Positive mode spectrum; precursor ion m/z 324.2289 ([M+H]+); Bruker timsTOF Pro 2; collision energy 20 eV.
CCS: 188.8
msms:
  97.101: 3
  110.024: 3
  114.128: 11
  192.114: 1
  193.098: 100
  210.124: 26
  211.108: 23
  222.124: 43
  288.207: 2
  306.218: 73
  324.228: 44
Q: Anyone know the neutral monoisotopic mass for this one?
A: 323.2209
Q: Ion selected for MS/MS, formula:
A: C17H30N3O3+
Q: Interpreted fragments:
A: 306.218 C17H28N3O2+, 222.124 C11H16N3O2+, 210.124 C10H16N3O2+, 193.098 C10H13N2O2+, 114.128 C7H16N+
Q: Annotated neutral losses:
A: H2O (water) to 306.218
Q: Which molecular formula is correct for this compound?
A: C17H29N3O3
Q: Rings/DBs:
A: 5
Q: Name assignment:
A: 2-tert-butyl-N-(3-ethyl-2-hydroxypentyl)-4-methyl-6-oxo-1,6-dihydropyrimidine-5-carboxamide
Q: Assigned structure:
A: O=C(NCC(O)C(CC)CC)c1c(C)nc(C(C)(C)C)[nH]c1=O
